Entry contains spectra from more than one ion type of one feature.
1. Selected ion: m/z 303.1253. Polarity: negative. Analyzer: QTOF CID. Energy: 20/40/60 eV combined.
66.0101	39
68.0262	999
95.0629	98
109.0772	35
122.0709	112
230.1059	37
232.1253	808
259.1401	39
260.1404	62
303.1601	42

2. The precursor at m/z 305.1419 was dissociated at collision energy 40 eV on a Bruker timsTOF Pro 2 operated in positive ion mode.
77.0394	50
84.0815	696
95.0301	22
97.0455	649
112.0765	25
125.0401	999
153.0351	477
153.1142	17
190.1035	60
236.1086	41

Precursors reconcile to 304.1326 from 303.1253 as [M-H]-; 304.1346 from 305.1419 as [M+H]+.
formula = C15H17FN4O2
fragments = from the [M+H]+ precursor, 190.1035 C12H13FN+, 153.0351 C8H6FO2+, 125.0401 C7H6FO+, 97.0455 C6H6F+, 84.0815 C5H10N+
smiles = O=C(O)C(c1ccc(F)cc1)N1CCCC(n2cncn2)C1
name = 2-(4-fluorophenyl)-2-[3-(1H-1,2,4-triazol-1-yl)piperidin-1-yl]acetic acid
